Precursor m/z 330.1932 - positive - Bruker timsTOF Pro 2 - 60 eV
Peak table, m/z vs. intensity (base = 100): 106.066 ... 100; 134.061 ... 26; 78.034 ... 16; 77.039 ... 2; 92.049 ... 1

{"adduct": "[M+H]+", "neutral_mass": "329.1852", "precursor_ion": "C17H24N5O2+", "fragments": "134.061 C8H8NO+, 106.066 C7H8N+, 78.034 C5H4N+", "formula": "C17H23N5O2", "rdbe": "9", "groups": "amide, pyridine, piperidine", "smiles": "CCn1c(C2CCN(C(=O)CCc3ccccn3)CC2)n[nH]c1=O"}
